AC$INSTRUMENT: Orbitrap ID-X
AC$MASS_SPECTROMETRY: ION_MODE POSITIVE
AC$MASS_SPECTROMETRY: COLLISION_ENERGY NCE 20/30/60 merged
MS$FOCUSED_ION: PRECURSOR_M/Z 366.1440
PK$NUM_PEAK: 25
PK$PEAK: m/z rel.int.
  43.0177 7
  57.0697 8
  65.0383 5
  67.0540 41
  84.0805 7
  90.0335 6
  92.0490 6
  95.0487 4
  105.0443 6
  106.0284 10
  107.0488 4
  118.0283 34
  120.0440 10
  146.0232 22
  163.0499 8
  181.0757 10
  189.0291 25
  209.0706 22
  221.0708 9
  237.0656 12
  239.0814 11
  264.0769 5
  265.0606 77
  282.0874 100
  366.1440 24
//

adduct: [M+H]+
neutral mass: 365.1376
precursor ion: C20H20N3O4+
fragments: 282.0874 C15H12N3O3+, 265.0606 C15H9N2O3+, 189.0291 C9H5N2O3+, 146.0232 C8H4NO2+, 67.0540 C5H7+
diagnostic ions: 57.0697 = butyl cation
formula: C20H19N3O4
rdbe: 13
groups: amide, alcohol, benzene ring, pyrimidine
smiles: c12cc(C(=O)NC(CO)C3CC3)ccc1c(=O)n(-c1ccccc1)c(=O)[nH]2
